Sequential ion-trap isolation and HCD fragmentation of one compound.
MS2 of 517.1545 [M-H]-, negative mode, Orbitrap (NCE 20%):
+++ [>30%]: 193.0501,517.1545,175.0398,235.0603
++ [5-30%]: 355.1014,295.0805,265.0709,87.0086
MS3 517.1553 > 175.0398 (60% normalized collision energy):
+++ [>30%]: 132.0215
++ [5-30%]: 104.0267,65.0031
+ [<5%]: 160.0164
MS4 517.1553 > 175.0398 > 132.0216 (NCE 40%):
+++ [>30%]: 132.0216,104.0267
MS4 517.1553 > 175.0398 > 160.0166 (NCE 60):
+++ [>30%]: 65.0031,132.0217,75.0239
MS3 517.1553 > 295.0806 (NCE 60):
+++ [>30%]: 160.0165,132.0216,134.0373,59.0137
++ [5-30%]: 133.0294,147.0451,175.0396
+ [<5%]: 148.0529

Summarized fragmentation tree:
C22H29O14- -(C12H22O11)-> C10H7O3- -(C2H3O)-> C8H4O2-
C22H29O14- -(C12H22O11)-> C10H7O3- -(CH3)-> C9H4O3-
C22H29O14- -(C8H14O7)-> C14H15O7-
Elemental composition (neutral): C22H30O14
Chemical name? Arillatose B
Canonical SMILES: COc1cc(C=CC(=O)OCC2OC(OC3(CO)OC(CO)C(O)C3O)C(O)C(O)C2O)ccc1O
